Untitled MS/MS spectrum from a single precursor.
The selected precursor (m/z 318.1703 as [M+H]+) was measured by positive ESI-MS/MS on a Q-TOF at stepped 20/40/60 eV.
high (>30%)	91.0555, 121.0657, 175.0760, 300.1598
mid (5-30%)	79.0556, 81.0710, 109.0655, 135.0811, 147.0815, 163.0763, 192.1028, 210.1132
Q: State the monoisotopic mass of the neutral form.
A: 317.1627
Q: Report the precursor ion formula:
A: C18H24NO4+
Q: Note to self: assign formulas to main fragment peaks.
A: 300.1598 C18H22NO3+, 175.0760 C11H11O2+, 121.0657 C8H9O+, 91.0555 C7H7+, 81.0710 C6H9+
Q: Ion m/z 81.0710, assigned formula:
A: C6H9+
Q: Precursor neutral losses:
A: H2O (water) to 300.1598
Q: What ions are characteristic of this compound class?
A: 91.0555 = benzyl/tropylium
Q: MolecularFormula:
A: C18H23NO4
Q: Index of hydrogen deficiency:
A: 8
Q: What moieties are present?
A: carboxylic acid; amide; methoxy; benzene ring
Q: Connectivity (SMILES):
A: OC(=O)C(CNC(=O)C1CC1C1CC1)Cc1ccccc1OC
Q: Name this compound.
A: 3-({[1,1'-bi(cyclopropane)]-2-yl}formamido)-2-[(2-methoxyphenyl)methyl]propanoic acid
